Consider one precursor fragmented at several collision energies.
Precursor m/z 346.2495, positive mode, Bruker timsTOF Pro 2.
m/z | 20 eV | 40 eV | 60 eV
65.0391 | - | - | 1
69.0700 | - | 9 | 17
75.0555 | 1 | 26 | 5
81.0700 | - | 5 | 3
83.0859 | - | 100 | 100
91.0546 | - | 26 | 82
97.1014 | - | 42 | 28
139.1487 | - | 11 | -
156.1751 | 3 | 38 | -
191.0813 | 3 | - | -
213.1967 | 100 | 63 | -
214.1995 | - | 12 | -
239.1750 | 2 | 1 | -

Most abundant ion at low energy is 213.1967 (C12H25N2O+); at high energy it is 83.0859 (C6H11+).
- Precursor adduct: [M+H]+
- Predicted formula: C20H31N3O2
- Suggested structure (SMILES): N(CC1(CC(C)C)CCCC1)C(=O)CNC(=O)NCc1ccccc1
- Identify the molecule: 2-[(benzylcarbamoyl)amino]-N-{[1-(2-methylpropyl)cyclopentyl]methyl}acetamide
